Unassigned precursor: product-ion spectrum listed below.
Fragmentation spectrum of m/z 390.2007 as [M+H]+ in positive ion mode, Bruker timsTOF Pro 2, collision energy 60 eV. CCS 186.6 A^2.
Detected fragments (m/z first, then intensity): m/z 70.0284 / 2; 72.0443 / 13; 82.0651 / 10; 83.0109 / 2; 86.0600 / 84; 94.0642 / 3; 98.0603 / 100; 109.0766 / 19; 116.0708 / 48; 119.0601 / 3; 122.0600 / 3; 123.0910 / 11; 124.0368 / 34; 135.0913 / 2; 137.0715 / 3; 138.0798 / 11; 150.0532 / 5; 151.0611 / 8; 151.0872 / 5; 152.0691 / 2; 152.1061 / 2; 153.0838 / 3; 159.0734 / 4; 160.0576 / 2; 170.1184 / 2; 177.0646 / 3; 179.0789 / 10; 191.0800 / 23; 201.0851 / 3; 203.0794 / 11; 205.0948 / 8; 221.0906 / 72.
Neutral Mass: 389.1926
Fragments: 221.0906 C9H12F3N2O+, 203.0794 C9H10F3N2+, 191.0800 C8H10F3N2+, 123.0910 C7H11N2+, 116.0708 C5H10NO2+, 98.0603 C5H8NO+, 86.0600 C4H8NO+, 72.0443 C3H6NO+
Formula: C18H26F3N3O3
Name: 3-(cyclopropylmethoxy)-1-{3-[3,5-dimethyl-1-(2,2,2-trifluoroethyl)-1H-pyrazol-4-yl]morpholin-4-yl}propan-1-one
Smiles: O1CCN(C(=O)CCOCC2CC2)C(c2c(C)nn(CC(F)(F)F)c2C)C1
